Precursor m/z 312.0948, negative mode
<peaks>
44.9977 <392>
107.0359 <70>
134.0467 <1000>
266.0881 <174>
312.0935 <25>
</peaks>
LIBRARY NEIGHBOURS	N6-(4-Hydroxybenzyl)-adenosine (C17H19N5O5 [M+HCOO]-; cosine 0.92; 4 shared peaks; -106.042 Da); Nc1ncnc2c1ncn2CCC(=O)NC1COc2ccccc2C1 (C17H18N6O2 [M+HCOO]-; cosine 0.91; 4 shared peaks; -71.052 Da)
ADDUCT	[M+HCOO]-
FORMULA	C10H13N5O4
PRECURSOR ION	C11H14N5O6-
DIAGNOSTIC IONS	134.0467 = deprotonated adenine
CLASS	Nucleosides, nucleotides, and analogues / Purine nucleosides
NP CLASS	Carbohydrates / Nucleosides
SMILES	Nc1ncnc2c1ncn2C1OC(CO)C(O)C1O
INSTRUMENT	Orbitrap ID-X
COLLISION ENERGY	stepped or merged NCE 15/20/60
